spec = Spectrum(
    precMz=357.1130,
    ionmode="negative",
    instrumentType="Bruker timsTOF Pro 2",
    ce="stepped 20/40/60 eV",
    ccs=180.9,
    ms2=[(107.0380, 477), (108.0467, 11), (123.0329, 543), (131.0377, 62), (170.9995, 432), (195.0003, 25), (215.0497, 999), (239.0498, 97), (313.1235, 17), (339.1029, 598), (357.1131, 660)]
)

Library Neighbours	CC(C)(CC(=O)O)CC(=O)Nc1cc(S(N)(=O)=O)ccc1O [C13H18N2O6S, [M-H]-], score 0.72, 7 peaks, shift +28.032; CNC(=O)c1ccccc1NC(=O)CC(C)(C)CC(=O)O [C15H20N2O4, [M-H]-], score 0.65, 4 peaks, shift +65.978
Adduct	[M-H]-
Candidate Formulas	C15H22N2O6S (+1.2 ppm), C18H21F3O2S (-3.2 ppm), C16H23O7P (+6.0 ppm), C24H16F2O (+9.4 ppm); 96 CHNOPSFCl formulas within 10 ppm
Formula	C15H22N2O6S
Precursor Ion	C15H21N2O6S-
Smiles	CN(C)S(=O)(=O)c1ccc(O)c(NC(=O)CC(C)(C)CC(=O)O)c1
